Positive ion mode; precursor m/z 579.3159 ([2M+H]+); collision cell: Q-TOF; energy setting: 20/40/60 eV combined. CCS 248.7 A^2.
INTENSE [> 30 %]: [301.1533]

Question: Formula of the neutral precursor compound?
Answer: C14H19N5O2
